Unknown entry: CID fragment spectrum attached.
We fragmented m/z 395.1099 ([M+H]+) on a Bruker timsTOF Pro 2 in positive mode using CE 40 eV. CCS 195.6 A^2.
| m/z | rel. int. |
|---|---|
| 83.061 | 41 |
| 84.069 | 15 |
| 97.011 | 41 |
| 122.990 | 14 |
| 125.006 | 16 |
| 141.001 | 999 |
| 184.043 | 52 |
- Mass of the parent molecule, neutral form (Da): 394.1021
- Assign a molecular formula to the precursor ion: C18H23N2O4S2+
- Assign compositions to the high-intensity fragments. 184.043 C8H10NO2S+, 141.001 C6H5O2S+, 97.011 C5H5S+
- The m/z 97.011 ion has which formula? C5H5S+
- Which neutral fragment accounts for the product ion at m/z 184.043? C10H13NO2S
- Provide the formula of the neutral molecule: C18H22N2O4S2
- RDBE: 9
- Functional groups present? carboxylic acid; tertiary amine; sulfonamide; benzene ring; piperazine; thiophene
- In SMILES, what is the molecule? Cc1ccc(S(=O)(=O)N2CCN(Cc3csc(C(=O)O)c3)CC2)cc1C
